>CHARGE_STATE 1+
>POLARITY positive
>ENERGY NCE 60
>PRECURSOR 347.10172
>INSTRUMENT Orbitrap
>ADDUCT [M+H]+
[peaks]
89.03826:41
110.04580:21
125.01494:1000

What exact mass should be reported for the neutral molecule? 346.0945. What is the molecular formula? C15H15ClN6O2. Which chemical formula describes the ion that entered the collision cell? C15H16ClN6O2+. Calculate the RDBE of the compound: 11. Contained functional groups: amide, benzene ring, aryl chloride. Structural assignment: CN(Cc1ccc(Cl)cc1)C(=O)CCc1nc(-c2ncn[nH]2)no1.
